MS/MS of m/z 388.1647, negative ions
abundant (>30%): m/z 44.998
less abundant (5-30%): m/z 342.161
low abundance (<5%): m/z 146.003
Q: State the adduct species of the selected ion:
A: [M+HCOO]-
Q: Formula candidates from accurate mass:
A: C17H21F4N3 (-1.9 ppm), C12H27FN3O5P (-2.2 ppm), C12H27F2N5S2 (-3.2 ppm), C14H25N5O3S (-3.8 ppm); 20 CHNOPSFCl formulas within 5 ppm
Q: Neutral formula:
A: C14H25N5O3S
Q: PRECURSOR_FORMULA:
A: C15H26N5O5S-
Q: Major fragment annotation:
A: 342.161 C14H24N5O3S-
Q: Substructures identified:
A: amide, sulfonamide, piperidine
Q: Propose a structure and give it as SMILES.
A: C1(CNC(=O)C(C)(C)C)CCCN(S(=O)(=O)c2cnnn2C)C1
Q: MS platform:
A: Orbitrap ID-X
Q: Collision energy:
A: 20% (normalized)
